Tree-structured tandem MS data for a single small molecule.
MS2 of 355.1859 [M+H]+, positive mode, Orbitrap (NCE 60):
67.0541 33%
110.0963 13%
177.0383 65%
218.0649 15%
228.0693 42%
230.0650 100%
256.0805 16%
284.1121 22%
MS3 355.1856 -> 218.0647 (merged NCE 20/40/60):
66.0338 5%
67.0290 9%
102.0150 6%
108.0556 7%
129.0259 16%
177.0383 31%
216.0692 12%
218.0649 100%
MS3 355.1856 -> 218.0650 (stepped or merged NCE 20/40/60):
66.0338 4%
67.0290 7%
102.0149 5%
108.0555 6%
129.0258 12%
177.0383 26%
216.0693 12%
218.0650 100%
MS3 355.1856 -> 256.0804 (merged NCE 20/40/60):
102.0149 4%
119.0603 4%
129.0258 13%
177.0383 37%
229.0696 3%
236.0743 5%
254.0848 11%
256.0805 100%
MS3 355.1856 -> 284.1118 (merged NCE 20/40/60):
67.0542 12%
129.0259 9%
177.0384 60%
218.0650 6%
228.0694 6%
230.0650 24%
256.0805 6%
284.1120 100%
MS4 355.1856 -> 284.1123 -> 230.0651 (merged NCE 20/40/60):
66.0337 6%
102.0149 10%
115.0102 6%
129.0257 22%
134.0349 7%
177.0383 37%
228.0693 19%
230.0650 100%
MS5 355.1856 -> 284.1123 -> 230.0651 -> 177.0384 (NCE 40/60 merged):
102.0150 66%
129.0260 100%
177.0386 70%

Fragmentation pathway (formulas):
C16H22F3N6+ -(C9H15N)-> C7H7F3N5+
C16H22F3N6+ -(C9H15N)-> C7H7F3N5+
C16H22F3N6+ -(C6H13N)-> C10H9F3N5+
C16H22F3N6+ -(C4H9N)-> C12H13F3N5+ -(C4H6)-> C8H7F3N5+ -(C3H3N)-> C5H4F3N4+
Candidate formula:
C16H21F3N6
Propose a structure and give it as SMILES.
Cc1cc(N2CCCC(N3CCCC3)C2)n2nc(C(F)(F)F)nc2n1
